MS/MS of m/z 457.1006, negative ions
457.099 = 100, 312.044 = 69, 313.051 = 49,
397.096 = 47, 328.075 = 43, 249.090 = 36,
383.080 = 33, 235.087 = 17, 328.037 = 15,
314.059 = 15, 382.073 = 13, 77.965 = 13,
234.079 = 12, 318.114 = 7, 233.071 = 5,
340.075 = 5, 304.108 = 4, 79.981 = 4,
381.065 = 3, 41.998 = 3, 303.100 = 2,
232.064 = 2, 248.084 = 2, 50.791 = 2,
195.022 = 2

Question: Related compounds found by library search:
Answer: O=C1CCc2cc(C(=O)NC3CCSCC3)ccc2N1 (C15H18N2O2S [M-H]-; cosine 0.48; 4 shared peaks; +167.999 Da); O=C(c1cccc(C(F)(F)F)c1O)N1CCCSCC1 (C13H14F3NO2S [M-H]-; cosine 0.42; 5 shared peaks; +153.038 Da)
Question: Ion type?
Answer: [M-H]-
Question: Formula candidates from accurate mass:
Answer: C21H22N4O4S2 (-0.8 ppm), C16H29Cl2N4O3PS (+0.8 ppm), C16H31ClF3O3PS2 (-3.1 ppm); 190 CHNOPSFCl formulas within 5 ppm
Question: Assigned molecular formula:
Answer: C21H22N4O4S2
Question: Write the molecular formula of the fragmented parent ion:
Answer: C21H21N4O4S2-
Question: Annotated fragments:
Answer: 397.096 C19H17N4O4S-, 383.080 C18H15N4O4S-, 328.075 C16H14N3O3S-, 314.059 C15H12N3O3S-, 312.044 C15H10N3O3S-
Question: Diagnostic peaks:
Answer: 41.998 = cyanate
Question: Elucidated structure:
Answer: COc1cccc2c(Nc3ccc(S(N)(=O)=O)cc3)cc(C(=O)N3CCSCC3)nc12
Question: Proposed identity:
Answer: 4-{[8-METHOXY-2-(THIOMORPHOLINE-4-CARBONYL)QUINOLIN-4-YL]AMINO}BENZENE-1-SULFONAMIDE
Question: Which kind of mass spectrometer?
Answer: Orbitrap ID-X
Question: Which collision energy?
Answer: stepped or merged NCE 20/45/60
